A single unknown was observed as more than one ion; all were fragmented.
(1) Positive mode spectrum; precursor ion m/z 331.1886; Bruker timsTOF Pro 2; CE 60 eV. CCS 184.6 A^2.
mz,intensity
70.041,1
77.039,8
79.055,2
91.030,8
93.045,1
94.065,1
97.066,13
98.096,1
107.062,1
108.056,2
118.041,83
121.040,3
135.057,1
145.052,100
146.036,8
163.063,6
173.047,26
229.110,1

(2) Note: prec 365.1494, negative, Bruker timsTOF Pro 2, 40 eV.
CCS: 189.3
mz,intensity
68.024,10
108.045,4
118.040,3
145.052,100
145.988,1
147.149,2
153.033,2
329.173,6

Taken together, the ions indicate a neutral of 330.1813 from 331.1886 as [M+H]+, 330.1800 from 365.1494 as [M+Cl]-.
Question: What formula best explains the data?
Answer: C16H22N6O2
Question: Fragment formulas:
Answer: from the [M+H]+ precursor, 173.047 C8H5N4O+; 145.052 C7H5N4+; 97.066 C6H9O+; 91.030 C5H3N2+; 77.039 C6H5+
Question: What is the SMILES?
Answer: CN(C)C1(CNC(=O)c2ccnc(-n3cncn3)c2)CCOCC1
